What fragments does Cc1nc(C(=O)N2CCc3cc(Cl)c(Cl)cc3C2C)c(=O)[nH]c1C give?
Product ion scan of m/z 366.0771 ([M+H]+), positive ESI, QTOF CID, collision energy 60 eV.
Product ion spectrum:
(78.034;3) "C5H4N+"
(82.029;5) "C4H4NO+"
(95.060;9) "C5H7N2+"
(96.044;8) "C5H6NO+"
(123.056;100) "C6H7N2O+"
(127.055;6) "C10H7+"
(128.063;16) "C10H8+"
(129.071;65) "C10H9+"
(158.978;8) "C7H5Cl2+"
(163.032;5) "C10H8Cl+"
(164.040;25) "C10H9Cl+"
(214.019;6) "C10H10Cl2N+"
